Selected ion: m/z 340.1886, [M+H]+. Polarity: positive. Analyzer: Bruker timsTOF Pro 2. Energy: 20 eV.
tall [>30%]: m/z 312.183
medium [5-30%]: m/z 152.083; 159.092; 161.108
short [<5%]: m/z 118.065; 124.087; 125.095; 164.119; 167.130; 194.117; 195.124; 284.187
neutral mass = 339.1808
precursor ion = C17H22N7O+
formula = C17H21N7O
smiles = Cc1ccc(-c2nnn(C(C)C(=O)Nc3c(C)nn(C)c3C)n2)cc1
name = 2-[5-(4-methylphenyl)-2H-1,2,3,4-tetrazol-2-yl]-N-(1,3,5-trimethyl-1H-pyrazol-4-yl)propanamide
